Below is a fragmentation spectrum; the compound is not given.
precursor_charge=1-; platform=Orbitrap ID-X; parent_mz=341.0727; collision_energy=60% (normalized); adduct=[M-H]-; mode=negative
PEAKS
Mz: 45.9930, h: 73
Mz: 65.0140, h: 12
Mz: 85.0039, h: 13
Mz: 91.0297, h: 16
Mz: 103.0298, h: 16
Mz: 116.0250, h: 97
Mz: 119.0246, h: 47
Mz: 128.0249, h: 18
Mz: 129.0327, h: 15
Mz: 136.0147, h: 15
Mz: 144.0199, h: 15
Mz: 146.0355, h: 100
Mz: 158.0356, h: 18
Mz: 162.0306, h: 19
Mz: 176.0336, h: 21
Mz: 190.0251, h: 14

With [M-H]- as the ion type, we get M = 341.0727 + 1.0073 = 342.0800.
5 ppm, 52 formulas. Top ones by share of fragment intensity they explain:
C11H9F3N8O2 -0.2 ppm, 97%
C13H15FN4O4S +0.5 ppm, 100%
C12H14N4O8 -3.5 ppm, 100%
Coverage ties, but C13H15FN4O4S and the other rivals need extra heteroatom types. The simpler C12H14N4O8 is right (-3.5 ppm; RDBE 8).
Subformula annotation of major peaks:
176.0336 C7H4N4O2-, loss of C5H9O6
146.0355 C7H4N3O-, loss of C5H9NO7
119.0246 C6H3N2O-, loss of C6H10N2O7
116.0250 C6H2N3-, loss of C6H11NO8
45.9930 NO2-, loss of C12H13N3O6
Each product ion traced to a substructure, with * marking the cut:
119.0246 *c1ccc(*)c2nonc12
The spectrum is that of 2-NBDG, C12H14N4O8, SMILES c1(NC(C=O)C(O)C(O)C(O)CO)ccc([N+](=O)[O-])c2nonc12.
No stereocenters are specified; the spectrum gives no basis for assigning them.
